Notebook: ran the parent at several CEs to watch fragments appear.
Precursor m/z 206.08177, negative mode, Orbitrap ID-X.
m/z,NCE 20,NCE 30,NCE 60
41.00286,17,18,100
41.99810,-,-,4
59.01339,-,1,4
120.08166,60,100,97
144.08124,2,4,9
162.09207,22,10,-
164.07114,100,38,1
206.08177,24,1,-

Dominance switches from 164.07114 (C9H10NO2-) to 41.00286 (C2HO-) across the collision energy range.
Which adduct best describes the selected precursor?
[M-H]-
Elemental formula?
C11H13NO3
Structure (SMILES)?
CC(=O)Nc1c(C)cc(C)cc1C(=O)O
